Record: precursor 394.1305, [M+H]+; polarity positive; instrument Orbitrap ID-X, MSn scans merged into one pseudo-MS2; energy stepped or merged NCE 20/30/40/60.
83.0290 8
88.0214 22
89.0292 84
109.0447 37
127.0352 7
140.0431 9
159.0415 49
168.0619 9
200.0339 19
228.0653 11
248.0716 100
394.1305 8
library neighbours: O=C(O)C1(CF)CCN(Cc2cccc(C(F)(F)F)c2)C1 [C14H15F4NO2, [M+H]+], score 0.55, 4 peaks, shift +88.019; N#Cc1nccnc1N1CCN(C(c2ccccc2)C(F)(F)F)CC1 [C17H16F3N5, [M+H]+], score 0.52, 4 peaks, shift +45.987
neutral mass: 393.1235
candidate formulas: C11H26F2N5O2PS2 (-0.3 ppm), C18H18F3N5S (-0.7 ppm), C12H26ClF2N5OS2 (-0.8 ppm), C10H25FN5O6PS (-3.8 ppm); 68 CHNOPSFCl formulas within 5 ppm
formula: C18H18F3N5S
smiles: FC(F)(F)c1ccccc1CNCCCSc1nnnn1-c1ccccc1
